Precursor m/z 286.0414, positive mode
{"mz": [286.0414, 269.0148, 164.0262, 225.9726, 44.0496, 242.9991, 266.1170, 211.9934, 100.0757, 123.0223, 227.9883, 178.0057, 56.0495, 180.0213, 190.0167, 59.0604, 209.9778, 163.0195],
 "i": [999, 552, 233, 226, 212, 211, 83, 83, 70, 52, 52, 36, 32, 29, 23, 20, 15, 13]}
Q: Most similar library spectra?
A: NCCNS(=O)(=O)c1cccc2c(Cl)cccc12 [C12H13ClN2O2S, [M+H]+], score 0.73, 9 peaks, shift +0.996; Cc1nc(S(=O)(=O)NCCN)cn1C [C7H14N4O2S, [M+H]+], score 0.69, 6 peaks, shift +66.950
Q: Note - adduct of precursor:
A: [M+H]+
Q: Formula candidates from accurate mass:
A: C5H11ClF3N3O5 (+0.7 ppm), C11H12ClN3O2S (+0.9 ppm), C9H5F6N3O (+1.6 ppm), C9H11N5O2S2 (-4.5 ppm), C9H17ClNO3PS (-4.9 ppm); 22 CHNOPSFCl formulas within 5 ppm
Q: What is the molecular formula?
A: C11H12ClN3O2S
Q: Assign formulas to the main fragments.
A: 269.0148 C11H10ClN2O2S+, 242.9991 C9H8ClN2O2S+, 225.9726 C9H5ClNO2S+, 164.0262 C9H7ClN+, 44.0496 C2H6N+
Q: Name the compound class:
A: Organoheterocyclic compounds / Isoquinolines and derivatives
Q: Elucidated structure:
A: NCCNS(=O)(=O)c1ccc(Cl)c2ccncc12
Q: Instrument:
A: Orbitrap ID-X
Q: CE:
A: NCE 20%
